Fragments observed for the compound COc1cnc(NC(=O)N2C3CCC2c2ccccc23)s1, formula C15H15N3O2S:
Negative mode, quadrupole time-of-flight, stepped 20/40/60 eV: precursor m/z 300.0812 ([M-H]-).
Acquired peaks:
116.050 100 C8H6N-
140.976 3 C4HN2O2S-
257.026 5 C12H7N3O2S-
272.050 5 C13H10N3O2S-
285.058 6 C14H11N3O2S-
